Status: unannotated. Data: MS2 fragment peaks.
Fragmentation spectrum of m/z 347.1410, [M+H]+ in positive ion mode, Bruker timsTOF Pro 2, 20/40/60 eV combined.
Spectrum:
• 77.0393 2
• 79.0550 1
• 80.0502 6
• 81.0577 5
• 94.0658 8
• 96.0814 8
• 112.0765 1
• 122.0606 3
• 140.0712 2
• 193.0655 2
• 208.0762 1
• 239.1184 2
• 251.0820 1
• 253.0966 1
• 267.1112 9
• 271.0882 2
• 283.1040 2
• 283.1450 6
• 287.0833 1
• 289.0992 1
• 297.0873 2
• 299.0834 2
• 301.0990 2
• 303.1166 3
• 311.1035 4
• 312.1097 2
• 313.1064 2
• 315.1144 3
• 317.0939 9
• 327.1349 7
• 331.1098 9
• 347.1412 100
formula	C18H19FN2O4
rdbe	10
groups	carboxylic acid, methoxy, benzene ring, pyrimidine, aryl fluoride
smiles	COc1cc(F)c(C=Cc2ncc(C(=O)O)c(C(C)C)n2)cc1OC
name	2-[2-(2-fluoro-4,5-dimethoxyphenyl)ethenyl]-4-(propan-2-yl)pyrimidine-5-carboxylic acid
